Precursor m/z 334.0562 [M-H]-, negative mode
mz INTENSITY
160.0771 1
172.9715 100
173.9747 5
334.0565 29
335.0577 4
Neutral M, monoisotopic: 335.0633. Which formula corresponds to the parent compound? C15H18BrN3O. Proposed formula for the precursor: C15H17BrN3O-. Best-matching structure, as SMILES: Cc1nn(C(C)CC(=O)Nc2ccccc2)c(C)c1Br. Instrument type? Bruker timsTOF Pro 2. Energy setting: 20 eV. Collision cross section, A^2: 177.0.
